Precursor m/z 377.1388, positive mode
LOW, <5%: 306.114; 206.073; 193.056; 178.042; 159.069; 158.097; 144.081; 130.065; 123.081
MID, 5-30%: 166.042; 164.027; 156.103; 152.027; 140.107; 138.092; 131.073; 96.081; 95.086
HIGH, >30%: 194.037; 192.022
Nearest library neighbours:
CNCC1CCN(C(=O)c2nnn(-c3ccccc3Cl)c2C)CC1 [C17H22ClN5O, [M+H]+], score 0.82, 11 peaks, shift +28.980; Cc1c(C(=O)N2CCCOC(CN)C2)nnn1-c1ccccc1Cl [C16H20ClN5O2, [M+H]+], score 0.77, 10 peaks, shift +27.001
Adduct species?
[M+H]+
Formula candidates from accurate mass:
C18H21ClN4O3 (+3.5 ppm), C12H22F2N2O9 (+5.8 ppm), C22H21N2O2P (-6.8 ppm); 125 CHNOPSFCl formulas within 10 ppm
Which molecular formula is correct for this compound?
C18H21ClN4O3
Give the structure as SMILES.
c1ccc(-n2nnc(C(=O)N3CCCC(CCC(=O)O)C3)c2C)c(Cl)c1
Instrument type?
Bruker timsTOF Pro 2
Energy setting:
40 eV
Collision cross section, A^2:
186.7
